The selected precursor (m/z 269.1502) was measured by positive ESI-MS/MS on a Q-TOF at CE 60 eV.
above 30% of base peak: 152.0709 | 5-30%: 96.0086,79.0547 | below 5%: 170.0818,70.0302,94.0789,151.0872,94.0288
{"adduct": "[M+H]+", "formula": "C13H20N2O4", "smiles": "CC(NC(=O)c1cc(C(C)(C)C)on1)C(C)C(=O)O"}
